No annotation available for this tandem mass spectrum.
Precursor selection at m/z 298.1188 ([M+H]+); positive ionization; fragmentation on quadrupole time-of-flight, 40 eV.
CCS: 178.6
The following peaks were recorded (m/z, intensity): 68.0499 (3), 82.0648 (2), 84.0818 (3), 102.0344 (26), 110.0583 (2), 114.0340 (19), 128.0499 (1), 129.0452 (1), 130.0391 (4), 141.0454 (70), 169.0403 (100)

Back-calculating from [M+H]+, 298.1188 - 1.0073 yields a neutral mass of 297.1115 Da.
Tolerance 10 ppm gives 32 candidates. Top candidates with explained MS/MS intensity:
C16H15N3O3 +0.6 ppm, 100%
C9H12FN9O2 +5.8 ppm, 100%
C14H12FN7 -7.7 ppm, 100%
C12H11N9O +9.7 ppm, 100%
Fragment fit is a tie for C16H15N3O3 and C14H12FN7. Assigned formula C16H15N3O3 (+0.6 ppm, RDBE 11).
Consistent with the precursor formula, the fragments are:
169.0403 C10H5N2O+, loss of C6H11NO2
141.0454 C9H5N2+, loss of C7H11NO3
114.0340 C8H4N+, loss of C8H12N2O3
102.0344 C7H4N+, loss of C9H12N2O3
Fragments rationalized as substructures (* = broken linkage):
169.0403 *c1cc(-c2cccc(C#N)c2)no1
102.0344 *c1cccc(C#N)c1
Everything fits C1C(O)CC1N(C)C(=O)c1cc(-c2cccc(C#N)c2)no1, a C16H15N3O3 molecule.
